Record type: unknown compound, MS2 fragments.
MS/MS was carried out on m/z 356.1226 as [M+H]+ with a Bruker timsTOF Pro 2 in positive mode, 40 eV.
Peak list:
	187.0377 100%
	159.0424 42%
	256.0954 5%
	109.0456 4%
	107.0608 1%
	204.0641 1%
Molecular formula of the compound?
C16H16F3N3O3
Resolved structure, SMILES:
Cc1cc(C(F)(F)F)ccc1C(=O)NC1COCC1Oc1cn[nH]c1
